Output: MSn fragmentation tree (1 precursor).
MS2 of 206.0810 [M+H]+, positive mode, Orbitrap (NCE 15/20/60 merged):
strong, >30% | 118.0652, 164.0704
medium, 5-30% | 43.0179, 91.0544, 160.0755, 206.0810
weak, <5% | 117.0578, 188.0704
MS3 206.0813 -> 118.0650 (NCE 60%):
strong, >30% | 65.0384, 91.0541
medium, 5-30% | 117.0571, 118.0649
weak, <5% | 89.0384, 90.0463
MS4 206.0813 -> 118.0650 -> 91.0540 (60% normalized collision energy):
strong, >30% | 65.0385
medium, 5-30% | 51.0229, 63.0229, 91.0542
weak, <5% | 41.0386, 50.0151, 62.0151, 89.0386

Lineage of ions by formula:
C11H12NO3+ -(C3H4O3)-> C8H8N+ -(CHN)-> C7H7+
- So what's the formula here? C11H11NO3
- Please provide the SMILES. CC(=O)N1c2ccccc2CC1C(=O)O
